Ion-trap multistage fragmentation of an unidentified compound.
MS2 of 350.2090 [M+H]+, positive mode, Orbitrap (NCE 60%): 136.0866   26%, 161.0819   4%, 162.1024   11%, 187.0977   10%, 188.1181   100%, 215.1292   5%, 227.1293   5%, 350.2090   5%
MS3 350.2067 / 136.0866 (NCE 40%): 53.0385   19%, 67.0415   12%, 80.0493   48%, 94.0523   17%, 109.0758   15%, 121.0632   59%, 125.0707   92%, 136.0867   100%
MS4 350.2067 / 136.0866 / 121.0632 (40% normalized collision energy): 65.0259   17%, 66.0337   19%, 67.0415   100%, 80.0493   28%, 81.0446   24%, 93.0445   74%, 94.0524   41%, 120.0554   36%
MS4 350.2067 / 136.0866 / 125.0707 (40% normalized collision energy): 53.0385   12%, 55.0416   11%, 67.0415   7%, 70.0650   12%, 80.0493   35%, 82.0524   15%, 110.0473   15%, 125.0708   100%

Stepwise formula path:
C19H24N7+, minus C12H14N4 gives C7H10N3+, minus CH3 gives C6H7N3+
- Composition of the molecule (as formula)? C19H23N7
- SMILES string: CCc1cnc(N2CCC(c3nnc4ccc(C5CC5)nn34)CC2)nc1
